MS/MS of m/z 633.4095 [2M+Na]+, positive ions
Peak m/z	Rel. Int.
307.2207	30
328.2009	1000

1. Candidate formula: C17H27N3O2
2. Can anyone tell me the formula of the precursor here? C34H54N6NaO4+
3. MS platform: Bruker timsTOF Pro 2
4. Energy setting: 20 eV
5. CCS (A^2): 258.1
